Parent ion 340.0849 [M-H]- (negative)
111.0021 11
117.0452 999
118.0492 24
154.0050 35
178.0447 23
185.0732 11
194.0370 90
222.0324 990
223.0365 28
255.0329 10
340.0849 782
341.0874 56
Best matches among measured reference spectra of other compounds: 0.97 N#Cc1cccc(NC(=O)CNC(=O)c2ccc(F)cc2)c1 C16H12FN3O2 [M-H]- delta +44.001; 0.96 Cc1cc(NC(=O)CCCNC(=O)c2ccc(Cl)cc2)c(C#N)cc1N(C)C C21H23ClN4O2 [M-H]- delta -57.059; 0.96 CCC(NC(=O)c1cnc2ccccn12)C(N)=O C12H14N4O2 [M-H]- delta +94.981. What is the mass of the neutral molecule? 341.0931. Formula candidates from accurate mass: C16H20FNO2S2 (+0.7 ppm), C18H16ClN3O2 (-2.7 ppm), C11H18ClF2N5OS (+9.7 ppm); 76 CHNOPSFCl formulas within 10 ppm. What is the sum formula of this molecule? C18H16ClN3O2. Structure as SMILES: N#Cc1cccc(NC(=O)CCCNC(=O)c2ccc(Cl)cc2)c1. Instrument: Bruker timsTOF Pro 2. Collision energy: 20 eV. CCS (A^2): 191.6.
